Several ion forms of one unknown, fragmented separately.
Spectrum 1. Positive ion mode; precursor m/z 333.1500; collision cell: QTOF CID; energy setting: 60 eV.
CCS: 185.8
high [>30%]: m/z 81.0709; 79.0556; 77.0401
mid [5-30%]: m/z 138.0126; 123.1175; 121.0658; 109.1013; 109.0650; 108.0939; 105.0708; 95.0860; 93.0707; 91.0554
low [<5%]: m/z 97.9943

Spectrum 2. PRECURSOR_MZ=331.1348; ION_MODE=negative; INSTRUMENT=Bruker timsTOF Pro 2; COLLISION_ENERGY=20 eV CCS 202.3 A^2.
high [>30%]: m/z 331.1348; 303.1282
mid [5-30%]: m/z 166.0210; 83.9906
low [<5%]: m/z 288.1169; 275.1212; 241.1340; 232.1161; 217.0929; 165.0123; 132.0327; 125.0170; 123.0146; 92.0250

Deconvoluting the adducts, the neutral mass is 332.1427 from 333.1500 as [M+H]+; 332.1421 from 331.1348 as [M-H]-.
Q: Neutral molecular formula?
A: C15H20N6OS
Q: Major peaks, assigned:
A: from the [M+H]+ precursor, 95.0860 C7H11+, 93.0707 C7H9+, 81.0709 C6H9+, 79.0556 C6H7+, 77.0401 C6H5+
Q: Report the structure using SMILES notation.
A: CC1(C)C(C=C(C)C)C1C(=O)NCc1nc(-c2nn[nH]n2)cs1
